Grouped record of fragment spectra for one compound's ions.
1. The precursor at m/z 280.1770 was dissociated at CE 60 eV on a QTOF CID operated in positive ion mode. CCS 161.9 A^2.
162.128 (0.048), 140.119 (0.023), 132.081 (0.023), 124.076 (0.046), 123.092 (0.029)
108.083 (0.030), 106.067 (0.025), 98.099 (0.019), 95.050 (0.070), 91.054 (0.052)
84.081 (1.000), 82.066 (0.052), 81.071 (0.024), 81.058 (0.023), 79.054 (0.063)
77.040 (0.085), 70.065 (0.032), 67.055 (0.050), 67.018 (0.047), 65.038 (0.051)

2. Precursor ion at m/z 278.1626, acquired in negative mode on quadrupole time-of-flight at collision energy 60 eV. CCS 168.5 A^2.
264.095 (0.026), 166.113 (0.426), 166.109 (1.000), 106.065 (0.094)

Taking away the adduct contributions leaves 279.1697 from 280.1770 as [M+H]+, 279.1699 from 278.1626 as [M-H]-.
Q: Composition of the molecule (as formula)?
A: C13H21N5O2
Q: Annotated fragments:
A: from the [M+H]+ precursor, 95.050 C6H7O+, 84.081 C5H10N+, 82.066 C5H8N+, 79.054 C6H7+, 77.040 C6H5+
Q: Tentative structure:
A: O=C(CC1(O)CCC1)N1CCCCC1Cc1nn[nH]n1
